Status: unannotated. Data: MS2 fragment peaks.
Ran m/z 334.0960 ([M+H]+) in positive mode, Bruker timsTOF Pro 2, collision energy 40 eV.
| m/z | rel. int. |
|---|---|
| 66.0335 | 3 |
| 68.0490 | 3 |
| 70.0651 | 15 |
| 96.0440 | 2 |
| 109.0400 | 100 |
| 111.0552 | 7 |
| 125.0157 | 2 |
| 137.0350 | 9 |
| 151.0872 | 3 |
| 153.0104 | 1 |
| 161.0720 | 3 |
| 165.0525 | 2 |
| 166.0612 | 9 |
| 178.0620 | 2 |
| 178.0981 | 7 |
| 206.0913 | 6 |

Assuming [M+H]+, subtracting the adduct gives 334.0960 - 1.0073 = 333.0887 Da for the neutral.
For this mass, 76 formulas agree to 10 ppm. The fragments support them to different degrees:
C11H13F2N5O5 +0.7 ppm, 100%
C16H16ClN3O3 +2.1 ppm, 100%
C14H15N5O3S -2.5 ppm, 100%
C15H16N3O4P +2.6 ppm, 100%
Fragments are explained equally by C16H16ClN3O3 and C11H13F2N5O5; identified formula C16H16ClN3O3 (+2.1 ppm, RDBE 10).
Explained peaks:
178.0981 C9H12N3O+, loss of C7H5ClO2
166.0612 C7H8N3O2+, loss of C9H9ClO
137.0350 C6H5N2O2+, loss of C10H12ClNO
109.0400 C5H5N2O+, loss of C11H12ClNO2
70.0651 C4H8N+, loss of C12H9ClN2O3; pyrrolinium (proline/pyrrolidine immonium)
Likely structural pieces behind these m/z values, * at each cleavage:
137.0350 *C(=O)c1cc(C)nc(O)n1
109.0400 *c1cc(C)nc(O)n1
70.0651 *C1CCN(*)C1
The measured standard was 4-[3-(3-chlorophenoxy)pyrrolidine-1-carbonyl]-6-methylpyrimidin-2-ol (C16H16ClN3O3), SMILES Cc1cc(C(=O)N2CCC(Oc3cccc(Cl)c3)C2)nc(O)n1.
